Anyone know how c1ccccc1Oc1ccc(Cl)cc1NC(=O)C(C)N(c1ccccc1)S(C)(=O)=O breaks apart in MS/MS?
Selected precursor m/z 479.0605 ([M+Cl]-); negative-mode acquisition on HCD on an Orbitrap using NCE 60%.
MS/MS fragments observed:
60.975 5 CHOS-
63.962 9 O2S-
78.985 18 CH3O2S-
170.027 8
218.037 100 C12H9ClNO-
224.038 16 C10H10NO3S-
